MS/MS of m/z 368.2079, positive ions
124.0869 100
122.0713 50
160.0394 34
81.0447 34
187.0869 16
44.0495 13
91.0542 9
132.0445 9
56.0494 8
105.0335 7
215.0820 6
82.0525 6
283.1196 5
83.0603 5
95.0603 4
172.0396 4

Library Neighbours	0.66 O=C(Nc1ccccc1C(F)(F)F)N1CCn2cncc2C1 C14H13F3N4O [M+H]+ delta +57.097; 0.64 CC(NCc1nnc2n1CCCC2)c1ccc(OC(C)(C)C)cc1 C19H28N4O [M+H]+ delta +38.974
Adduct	[M+H]+
Candidate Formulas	C12H26F5N5O2 (-0.1 ppm), C20H25N5O2 (-0.5 ppm), C12H27ClFN9O (-1.3 ppm), C15H26ClN9 (+1.8 ppm), C17H34FNO2S2 (-2.4 ppm); 17 CHNOPSFCl formulas within 5 ppm
Formula	C20H25N5O2
Fragments	187.0869 C11H11N2O+; 160.0394 C9H6NO2+; 132.0445 C8H6NO+; 124.0869 C6H10N3+; 122.0713 C6H8N3+; 91.0542 C7H7+; 81.0447 C4H5N2+; 44.0495 C2H6N+
Smiles	O=C(NCc1ccc(C(=O)N2CCCCC2)cc1)N1CCn2cncc2C1
Instrument	Orbitrap ID-X
Collision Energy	NCE 60%
